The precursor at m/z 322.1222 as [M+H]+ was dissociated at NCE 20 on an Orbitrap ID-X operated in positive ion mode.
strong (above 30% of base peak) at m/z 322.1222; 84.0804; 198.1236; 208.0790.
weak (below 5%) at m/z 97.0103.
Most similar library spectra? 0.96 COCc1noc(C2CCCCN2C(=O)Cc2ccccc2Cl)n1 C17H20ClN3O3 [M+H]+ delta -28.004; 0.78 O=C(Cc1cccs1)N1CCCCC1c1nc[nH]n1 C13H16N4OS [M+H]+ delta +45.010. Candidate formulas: C9H18F3N3O6 (+0.5 ppm), C15H19N3O3S (+0.7 ppm), C10H22F3N3OS2 (-2.2 ppm), C10H14F3N7O2 (-3.7 ppm); 27 CHNOPSFCl formulas within 5 ppm. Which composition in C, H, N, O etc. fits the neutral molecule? C15H19N3O3S. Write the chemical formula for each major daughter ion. 208.0790 C11H14NOS+, 198.1236 C9H16N3O2+, 84.0804 C5H10N+. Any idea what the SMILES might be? Cc1noc(COC2CCCN(C(=O)Cc3ccsc3)C2)n1.
